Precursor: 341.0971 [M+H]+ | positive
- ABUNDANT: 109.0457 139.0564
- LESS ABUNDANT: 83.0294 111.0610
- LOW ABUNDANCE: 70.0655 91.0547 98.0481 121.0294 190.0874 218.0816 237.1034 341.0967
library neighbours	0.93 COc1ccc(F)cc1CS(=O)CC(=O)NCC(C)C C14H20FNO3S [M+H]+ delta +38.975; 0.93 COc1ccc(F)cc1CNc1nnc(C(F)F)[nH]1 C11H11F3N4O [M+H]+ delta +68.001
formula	C15H17FN2O4S
diagnostic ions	109.0457 = fluorobenzyl
smiles	c1c(F)ccc(OC)c1CS(=O)C(C)C(=O)Nc1cc(C)no1
instrument	Bruker timsTOF Pro 2
collision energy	20/40/60 eV combined
ccs	176.4
